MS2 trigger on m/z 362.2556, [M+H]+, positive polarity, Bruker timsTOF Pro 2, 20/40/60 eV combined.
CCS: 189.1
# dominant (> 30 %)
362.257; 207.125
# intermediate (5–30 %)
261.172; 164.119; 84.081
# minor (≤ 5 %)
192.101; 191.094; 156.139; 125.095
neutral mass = 361.2478
fragments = 207.125 C10H15N4O+, 164.119 C9H14N3+, 84.081 C5H10N+
diagnostic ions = 84.081 = tetrahydropyridinium (piperidine type)
formula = C19H31N5O2
smiles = C1CC(OC2CCCN(C(=O)NC3CCc4nnc(C(C)C)n4C3)C2)C1
